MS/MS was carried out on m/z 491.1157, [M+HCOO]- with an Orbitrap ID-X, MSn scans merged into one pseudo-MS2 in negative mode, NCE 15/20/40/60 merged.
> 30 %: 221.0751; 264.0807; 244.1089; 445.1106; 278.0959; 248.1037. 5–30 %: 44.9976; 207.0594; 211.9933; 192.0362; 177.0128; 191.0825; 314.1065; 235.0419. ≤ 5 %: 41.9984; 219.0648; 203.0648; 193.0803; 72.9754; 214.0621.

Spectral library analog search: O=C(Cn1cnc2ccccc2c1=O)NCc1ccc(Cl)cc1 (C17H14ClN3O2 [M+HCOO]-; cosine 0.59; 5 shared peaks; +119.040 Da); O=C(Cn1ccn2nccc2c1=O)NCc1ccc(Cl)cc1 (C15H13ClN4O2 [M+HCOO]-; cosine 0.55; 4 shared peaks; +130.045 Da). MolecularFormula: C21H23ClN4O3S. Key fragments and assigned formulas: 445.1106 C21H22ClN4O3S-; 264.0807 C12H14N3O2S-; 214.0621 C11H8N3O2-; 72.9754 C2HOS-; 41.9984 CNO-. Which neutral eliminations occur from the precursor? CH2O2 (formic acid from the adduct) to 445.1106. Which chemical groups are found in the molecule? amide; thioether; benzene ring; pyridine; pyrimidine; aryl chloride. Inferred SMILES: CCCc1cnc2c(c1SCC(=O)NCc1ccccc1Cl)c(=O)n(C)c(=O)n2C.
